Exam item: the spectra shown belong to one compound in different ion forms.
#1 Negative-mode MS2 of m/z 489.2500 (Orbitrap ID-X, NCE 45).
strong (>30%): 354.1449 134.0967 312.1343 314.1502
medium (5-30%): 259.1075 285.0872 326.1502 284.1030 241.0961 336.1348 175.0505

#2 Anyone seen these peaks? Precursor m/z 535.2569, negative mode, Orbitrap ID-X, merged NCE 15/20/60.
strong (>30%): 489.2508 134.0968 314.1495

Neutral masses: 490.2573 from 489.2500 as [M-H]-, 490.2587 from 535.2569 as [M+HCOO]-.
1. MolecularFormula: C28H34N4O4
2. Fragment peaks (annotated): from the [M+HCOO]- precursor, 489.2508 C28H33N4O4-; 314.1495 C17H20N3O3-
3. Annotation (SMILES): CC(C)c1ccc(NC(=O)CN2C(=O)C3CCCCN3c3ccc(C(=O)N4CCOCC4)cc32)cc1
